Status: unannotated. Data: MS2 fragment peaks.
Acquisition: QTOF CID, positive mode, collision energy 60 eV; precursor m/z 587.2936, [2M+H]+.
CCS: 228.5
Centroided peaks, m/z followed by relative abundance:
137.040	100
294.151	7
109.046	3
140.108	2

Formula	C16H20FNO3
Groups	carboxylic acid, amide, benzene ring, aryl fluoride
Smiles	Cc1ccc(C(=O)N2CCCC(CC(=O)O)CC2)c(F)c1
